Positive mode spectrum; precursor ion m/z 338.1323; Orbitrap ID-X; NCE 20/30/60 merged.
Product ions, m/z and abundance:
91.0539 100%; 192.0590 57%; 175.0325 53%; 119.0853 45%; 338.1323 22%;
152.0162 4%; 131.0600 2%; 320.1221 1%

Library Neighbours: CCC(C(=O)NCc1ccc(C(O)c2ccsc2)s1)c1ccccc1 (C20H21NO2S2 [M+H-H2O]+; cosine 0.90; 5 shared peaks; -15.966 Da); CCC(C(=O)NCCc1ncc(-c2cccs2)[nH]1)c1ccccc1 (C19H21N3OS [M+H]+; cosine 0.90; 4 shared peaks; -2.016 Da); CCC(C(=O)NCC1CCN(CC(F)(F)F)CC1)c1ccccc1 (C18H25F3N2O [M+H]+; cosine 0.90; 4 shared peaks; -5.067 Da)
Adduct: [M+H]+
Formula: C19H19N3OS
Smiles: CCC(C(=O)NCc1nccnc1-c1cccs1)c1ccccc1
